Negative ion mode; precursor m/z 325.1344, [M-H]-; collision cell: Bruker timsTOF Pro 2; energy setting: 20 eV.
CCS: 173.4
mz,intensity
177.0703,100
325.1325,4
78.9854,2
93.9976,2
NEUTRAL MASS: 326.1413
FORMULA: C14H22N4O3S
PRECURSOR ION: C14H21N4O3S-
FRAGMENTS: 177.0703 C6H13N2O2S-
SMILES: CC(NC(=O)N1CCCN(S(C)(=O)=O)CC1)c1cccnc1
NAME: 4-methanesulfonyl-N-[1-(pyridin-3-yl)ethyl]-1,4-diazepane-1-carboxamide
